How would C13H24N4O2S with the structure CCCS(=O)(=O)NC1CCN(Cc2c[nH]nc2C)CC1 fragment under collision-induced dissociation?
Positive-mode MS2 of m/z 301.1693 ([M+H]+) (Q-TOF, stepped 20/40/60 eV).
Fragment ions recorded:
peak 95.0608 100 C5H7N2+; peak 207.1165 66 C8H19N2O2S+; peak 84.0812 14 C5H10N+;
peak 301.1693 5 C13H25N4O2S+; peak 68.0500 2 C4H6N+
